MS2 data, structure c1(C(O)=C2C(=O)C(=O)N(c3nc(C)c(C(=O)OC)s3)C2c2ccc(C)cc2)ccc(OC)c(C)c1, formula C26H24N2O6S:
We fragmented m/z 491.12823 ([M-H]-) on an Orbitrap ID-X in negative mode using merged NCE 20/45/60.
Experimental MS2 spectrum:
138.99643 3
146.03651 12
159.04429 3
171.02252 3
174.03127 41
189.05477 100
221.09617 2
235.07545 2
249.09108 20
250.09900 23
265.12235 4
491.12752 30
